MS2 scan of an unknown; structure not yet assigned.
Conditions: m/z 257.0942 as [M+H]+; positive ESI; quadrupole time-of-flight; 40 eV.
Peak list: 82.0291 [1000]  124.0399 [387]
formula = C11H13FN2O4
smiles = Cc1noc(C)c1C(=O)N1CCC(F)(C(=O)O)C1
